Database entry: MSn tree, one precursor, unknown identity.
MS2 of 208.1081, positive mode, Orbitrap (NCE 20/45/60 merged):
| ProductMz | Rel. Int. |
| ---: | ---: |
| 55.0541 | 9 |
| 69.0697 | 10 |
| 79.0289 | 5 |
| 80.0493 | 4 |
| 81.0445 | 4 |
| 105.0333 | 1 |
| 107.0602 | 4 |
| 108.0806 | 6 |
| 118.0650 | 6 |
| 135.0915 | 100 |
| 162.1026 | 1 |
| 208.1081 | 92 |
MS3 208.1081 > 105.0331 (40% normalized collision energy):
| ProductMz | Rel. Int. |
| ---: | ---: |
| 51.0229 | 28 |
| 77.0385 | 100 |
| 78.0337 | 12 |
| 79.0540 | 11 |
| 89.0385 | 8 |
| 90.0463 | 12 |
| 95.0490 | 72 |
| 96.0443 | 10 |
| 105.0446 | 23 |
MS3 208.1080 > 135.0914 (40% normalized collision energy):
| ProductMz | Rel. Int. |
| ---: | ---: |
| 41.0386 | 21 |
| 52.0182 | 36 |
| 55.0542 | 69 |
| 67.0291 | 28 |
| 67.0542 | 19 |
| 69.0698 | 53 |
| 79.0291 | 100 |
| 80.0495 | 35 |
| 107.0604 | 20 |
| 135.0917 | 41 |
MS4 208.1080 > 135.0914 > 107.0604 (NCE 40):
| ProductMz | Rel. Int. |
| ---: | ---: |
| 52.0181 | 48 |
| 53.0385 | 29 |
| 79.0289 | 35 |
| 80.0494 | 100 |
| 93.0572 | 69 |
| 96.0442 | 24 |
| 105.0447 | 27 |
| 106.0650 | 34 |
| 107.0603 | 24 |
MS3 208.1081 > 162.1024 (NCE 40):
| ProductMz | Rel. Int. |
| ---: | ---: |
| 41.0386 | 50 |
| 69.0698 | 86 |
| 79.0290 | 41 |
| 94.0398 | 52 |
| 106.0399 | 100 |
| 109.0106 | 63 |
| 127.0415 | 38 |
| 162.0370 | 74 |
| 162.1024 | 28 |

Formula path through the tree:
C10H14N3O2+ -(CH2O2)-> C9H12N3+
1. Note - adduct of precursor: [M+H]+
2. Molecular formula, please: C10H13N3O2
3. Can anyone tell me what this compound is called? 6-(piperidin-1-yl)pyrimidine-4-carboxylic acid
4. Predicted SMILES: O=C(O)c1cc(N2CCCCC2)ncn1
